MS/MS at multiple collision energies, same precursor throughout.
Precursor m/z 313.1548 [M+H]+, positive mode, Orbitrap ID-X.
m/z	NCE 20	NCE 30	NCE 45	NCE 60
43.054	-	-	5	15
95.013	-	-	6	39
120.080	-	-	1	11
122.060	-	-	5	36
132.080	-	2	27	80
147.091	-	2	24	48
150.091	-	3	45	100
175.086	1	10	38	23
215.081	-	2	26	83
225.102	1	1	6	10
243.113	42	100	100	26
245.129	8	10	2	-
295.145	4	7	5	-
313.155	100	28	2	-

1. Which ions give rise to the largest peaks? 245.129 C14H17N2O2+, 243.113 C14H15N2O2+, 225.102 C14H13N2O+, 215.081 C12H11N2O2+, 175.086 C10H11N2O+, 147.091 C9H11N2+, 132.080 C9H10N+, 120.080 C8H10N+
2. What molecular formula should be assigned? C18H20N2O3
3. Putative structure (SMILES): CC(C)C(=O)N1CCCc2ccc(NC(=O)c3ccco3)cc21
